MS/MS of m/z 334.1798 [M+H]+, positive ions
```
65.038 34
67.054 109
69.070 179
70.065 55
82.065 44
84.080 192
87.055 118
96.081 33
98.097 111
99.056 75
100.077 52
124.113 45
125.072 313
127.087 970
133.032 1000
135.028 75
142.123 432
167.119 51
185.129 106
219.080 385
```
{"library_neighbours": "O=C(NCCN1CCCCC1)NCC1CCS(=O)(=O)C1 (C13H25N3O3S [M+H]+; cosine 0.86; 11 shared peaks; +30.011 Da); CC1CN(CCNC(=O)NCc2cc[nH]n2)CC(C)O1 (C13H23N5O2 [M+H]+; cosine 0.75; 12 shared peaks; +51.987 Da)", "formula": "C14H27N3O4S", "smiles": "CC1CN(CCNC(=O)NCC2CCS(=O)(=O)C2)CC(C)O1", "instrument": "Bruker timsTOF Pro 2", "collision_energy": "60 eV", "ccs": "171.5"}
